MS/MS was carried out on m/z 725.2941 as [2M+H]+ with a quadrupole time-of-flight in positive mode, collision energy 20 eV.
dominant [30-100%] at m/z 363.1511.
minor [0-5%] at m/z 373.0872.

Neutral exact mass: 362.1442. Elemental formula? C19H20F2N2O3. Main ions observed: 363.1511 C19H21F2N2O3+.
